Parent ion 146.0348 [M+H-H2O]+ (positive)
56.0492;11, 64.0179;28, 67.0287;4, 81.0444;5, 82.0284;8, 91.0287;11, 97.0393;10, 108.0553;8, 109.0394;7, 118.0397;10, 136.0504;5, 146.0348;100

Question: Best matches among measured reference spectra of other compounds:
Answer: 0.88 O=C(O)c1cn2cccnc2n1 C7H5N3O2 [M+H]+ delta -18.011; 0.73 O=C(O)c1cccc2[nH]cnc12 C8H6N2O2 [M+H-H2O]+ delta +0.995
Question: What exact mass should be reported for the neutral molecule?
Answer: 163.0382
Question: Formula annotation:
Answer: C7H5N3O2
Question: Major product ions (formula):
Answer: 118.0397 C6H4N3+
Question: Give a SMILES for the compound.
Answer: O=C(O)c1cnn2cccnc12
Question: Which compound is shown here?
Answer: Pyrazolo[1,5-a]pyrimidine-3-carboxylic acid
Question: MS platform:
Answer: Orbitrap ID-X
Question: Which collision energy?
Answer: NCE 20/45/60 merged
